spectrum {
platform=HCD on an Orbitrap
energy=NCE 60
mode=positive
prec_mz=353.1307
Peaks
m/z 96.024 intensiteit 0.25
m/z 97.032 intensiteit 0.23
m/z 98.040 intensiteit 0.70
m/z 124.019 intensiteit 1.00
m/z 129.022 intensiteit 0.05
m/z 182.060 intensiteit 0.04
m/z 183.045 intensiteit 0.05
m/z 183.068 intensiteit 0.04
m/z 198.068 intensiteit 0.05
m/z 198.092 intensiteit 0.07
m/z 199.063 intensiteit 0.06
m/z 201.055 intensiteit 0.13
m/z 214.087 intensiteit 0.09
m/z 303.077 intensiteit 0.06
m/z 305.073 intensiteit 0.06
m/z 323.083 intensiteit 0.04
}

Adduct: [M+H]+
What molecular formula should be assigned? C20H17FN2O3
Composition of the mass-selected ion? C20H18FN2O3+
Can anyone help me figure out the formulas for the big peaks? 214.087 C13H12NO2+; 124.019 C6H3FNO+; 98.040 C5H5FN+; 97.032 C5H4FN+; 96.024 C5H3FN+
Substance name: Synta66
Identify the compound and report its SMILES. COc1ccc(OC)c(-c2ccc(NC(=O)c3ccncc3F)cc2)c1
